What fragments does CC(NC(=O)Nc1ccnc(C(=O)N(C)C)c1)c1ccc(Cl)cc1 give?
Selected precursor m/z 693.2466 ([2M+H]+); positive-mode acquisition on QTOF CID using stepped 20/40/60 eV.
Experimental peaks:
93.044 (3, C5H5N2+), 121.039 (7, C6H5N2O+), 166.098 (29, C8H12N3O+), 192.077 (14, C9H10N3O2+), 347.127 (100, C17H20ClN4O2+)
Ion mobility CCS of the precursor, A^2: 254.7
